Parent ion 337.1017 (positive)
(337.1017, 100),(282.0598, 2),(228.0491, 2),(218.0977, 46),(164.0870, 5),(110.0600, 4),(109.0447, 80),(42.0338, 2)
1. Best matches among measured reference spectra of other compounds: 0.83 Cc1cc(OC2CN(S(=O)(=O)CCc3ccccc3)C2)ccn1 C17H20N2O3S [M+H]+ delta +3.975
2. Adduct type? [M+H]+
3. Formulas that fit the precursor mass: C16H17FN2O3S (+0.1 ppm), C12H21F4O2PS (+2.4 ppm), C9H21ClN2O9 (+2.6 ppm), C9H20ClF2N4O3P (+4.4 ppm); 46 CHNOPSFCl formulas within 5 ppm
4. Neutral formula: C16H17FN2O3S
5. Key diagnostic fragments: 109.0447 = fluorobenzyl
6. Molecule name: 4-({1-[(4-fluorophenyl)methanesulfonyl]azetidin-3-yl}oxy)-2-methylpyridine
7. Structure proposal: Cc1cc(OC2CN(S(=O)(=O)Cc3ccc(F)cc3)C2)ccn1
8. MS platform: Orbitrap ID-X
9. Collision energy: 20% (normalized)
